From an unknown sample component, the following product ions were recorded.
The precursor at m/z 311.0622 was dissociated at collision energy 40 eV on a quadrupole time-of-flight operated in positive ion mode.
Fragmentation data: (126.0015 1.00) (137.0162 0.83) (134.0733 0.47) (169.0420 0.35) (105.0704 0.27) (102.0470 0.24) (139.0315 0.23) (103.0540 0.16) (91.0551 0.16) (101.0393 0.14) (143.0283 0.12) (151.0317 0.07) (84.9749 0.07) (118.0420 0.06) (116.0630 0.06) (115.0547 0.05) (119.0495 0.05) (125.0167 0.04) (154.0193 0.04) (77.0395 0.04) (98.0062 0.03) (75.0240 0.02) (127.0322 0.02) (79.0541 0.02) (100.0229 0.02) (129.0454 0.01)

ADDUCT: [M+H]+
FORMULA: C14H15ClN2O2S
SMILES: COCC(NC(=O)c1csnc1C)c1ccc(Cl)cc1
